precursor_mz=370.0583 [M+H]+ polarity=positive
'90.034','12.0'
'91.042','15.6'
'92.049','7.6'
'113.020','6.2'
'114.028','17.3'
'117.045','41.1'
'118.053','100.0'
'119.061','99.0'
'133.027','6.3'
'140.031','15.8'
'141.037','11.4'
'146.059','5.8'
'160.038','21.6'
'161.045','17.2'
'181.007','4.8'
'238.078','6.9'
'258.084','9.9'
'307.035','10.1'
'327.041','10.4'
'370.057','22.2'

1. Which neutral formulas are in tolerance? C14H10F3N5O2S (+0.8 ppm), C18H12ClN3O4 (-1.7 ppm), C11H14ClF6N3S (+2.5 ppm), C9H20ClNO10S (+3.7 ppm), C14H8ClN9O2 (+5.6 ppm); 149 CHNOPSFCl formulas within 10 ppm
2. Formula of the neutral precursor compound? C14H10F3N5O2S
3. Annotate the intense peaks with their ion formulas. 160.038 C7H5F3N+; 140.031 C7H4F2N+; 90.034 C6H4N+
4. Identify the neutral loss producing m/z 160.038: C7H6N4O2S
5. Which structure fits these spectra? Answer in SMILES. O=S(=O)(Nc1cccc(C(F)(F)F)c1)c1cccc(-n2cnnn2)c1
6. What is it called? 3-(1H-1,2,3,4-tetrazol-1-yl)-N-[3-(trifluoromethyl)phenyl]benzene-1-sulfonamide
7. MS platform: Bruker timsTOF Pro 2
8. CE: stepped 20/40/60 eV
9. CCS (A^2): 176.7
